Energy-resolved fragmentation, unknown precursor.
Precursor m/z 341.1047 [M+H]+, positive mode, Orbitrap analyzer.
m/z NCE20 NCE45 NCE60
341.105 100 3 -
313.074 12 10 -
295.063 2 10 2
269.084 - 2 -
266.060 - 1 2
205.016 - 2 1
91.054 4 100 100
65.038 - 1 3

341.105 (C19H18ClN2O2+) dominates at low energy and 91.054 (C7H7+) at high energy.
1. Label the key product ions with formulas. 313.074 C17H14ClN2O2+, 91.054 C7H7+
2. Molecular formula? C19H17ClN2O2
3. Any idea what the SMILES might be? CCOC(=O)c1cnc2c(Cl)cccc2c1NCc1ccccc1
